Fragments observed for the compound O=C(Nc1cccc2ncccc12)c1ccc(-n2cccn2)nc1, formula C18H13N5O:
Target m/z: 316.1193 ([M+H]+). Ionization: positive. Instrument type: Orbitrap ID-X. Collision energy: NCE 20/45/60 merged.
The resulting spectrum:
| m/e | rel_int | ion |
| ---: | ---: | ---: |
| 69.044 | 3 | C3H5N2+ |
| 117.044 | 4 |  |
| 135.055 | 4 |  |
| 144.055 | 14 | C8H6N3+ |
| 144.068 | 17 | C9H8N2+ |
| 146.060 | 19 |  |
| 172.050 | 50 | C9H6N3O+ |
| 316.119 | 100 | C18H14N5O+ |
